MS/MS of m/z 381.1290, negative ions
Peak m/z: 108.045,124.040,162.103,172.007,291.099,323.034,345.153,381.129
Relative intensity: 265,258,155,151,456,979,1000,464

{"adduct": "[M+Cl]-", "neutral_mass": "346.1605", "candidate_formulas": "C8H18F4N10O (-1.5 ppm), C11H17F3N10 (+1.8 ppm), C14H25F3O6 (-2.1 ppm), C18H20F2N4O (-2.7 ppm), C20H23FO4 (+4.5 ppm); 28 CHNOPSFCl formulas within 5 ppm", "formula": "C18H20F2N4O", "smiles": "C1c2cc(C3CC3)nn2CCN1C(=O)NC(c1ccccc1)C(F)F", "instrument": "Orbitrap ID-X", "collision_energy": "merged NCE 15/20/60"}
